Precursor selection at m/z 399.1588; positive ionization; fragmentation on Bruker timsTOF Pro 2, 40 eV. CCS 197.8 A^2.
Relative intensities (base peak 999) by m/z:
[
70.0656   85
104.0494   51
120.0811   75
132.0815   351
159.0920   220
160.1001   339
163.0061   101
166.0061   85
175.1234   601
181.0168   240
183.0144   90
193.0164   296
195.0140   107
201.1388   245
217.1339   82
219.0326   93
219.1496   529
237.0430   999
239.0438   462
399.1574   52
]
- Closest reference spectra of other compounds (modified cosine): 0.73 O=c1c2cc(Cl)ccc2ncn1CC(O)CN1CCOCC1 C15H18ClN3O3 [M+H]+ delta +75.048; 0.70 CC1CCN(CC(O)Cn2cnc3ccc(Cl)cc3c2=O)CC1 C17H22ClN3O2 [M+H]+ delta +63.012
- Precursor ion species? [M+H]+
- What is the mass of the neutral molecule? 398.1510
- State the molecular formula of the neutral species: C21H23ClN4O2
- Product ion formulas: 237.0430 C11H10ClN2O2+; 219.1496 C13H19N2O+; 175.1234 C11H15N2+; 160.1001 C10H12N2+; 132.0815 C9H10N+
- Canonical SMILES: O=c1c2cc(Cl)ccc2ncn1CC(O)CN1CCN(c2ccccc2)CC1
